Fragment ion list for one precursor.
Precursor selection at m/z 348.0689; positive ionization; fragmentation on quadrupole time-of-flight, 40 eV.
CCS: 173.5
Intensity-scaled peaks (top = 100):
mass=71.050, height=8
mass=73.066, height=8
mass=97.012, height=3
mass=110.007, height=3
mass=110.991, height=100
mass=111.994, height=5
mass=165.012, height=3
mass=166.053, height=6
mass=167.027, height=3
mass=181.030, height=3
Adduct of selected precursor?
[M+H]+
Molecular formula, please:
C12H17N3O5S2
Annotation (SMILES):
COCC(COC)S(=O)(=O)NCc1noc(-c2cccs2)n1
